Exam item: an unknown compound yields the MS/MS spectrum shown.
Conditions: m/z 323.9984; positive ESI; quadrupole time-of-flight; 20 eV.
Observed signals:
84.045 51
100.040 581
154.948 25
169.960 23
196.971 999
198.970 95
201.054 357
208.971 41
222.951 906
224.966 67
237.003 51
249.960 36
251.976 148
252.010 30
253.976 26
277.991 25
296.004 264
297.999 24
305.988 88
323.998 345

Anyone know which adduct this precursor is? [M+H]+. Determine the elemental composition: C12H10BrN3O3. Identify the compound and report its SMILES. O=C1NC(c2nc(-c3ccc(Br)cc3)no2)CCO1.
